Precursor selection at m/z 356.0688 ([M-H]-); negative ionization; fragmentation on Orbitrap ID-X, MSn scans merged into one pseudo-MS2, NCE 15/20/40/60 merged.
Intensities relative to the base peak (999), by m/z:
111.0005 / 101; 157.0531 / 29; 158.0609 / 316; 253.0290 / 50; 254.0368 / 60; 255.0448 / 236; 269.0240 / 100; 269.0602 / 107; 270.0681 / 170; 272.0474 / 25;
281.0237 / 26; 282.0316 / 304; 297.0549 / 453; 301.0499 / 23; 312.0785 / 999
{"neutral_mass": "357.0768", "formula": "C19H16ClNO4", "class": "Indoles and derivatives / Benzoylindoles", "np_class": "Alkaloids; Tryptophan alkaloids", "name": "indomethacin", "smiles": "COc1ccc2c(c1)c(CC(=O)O)c(C)n2C(=O)c1ccc(Cl)cc1", "reported_from": "Penicillium purpurogenum, Penicillium chrysogenum"}
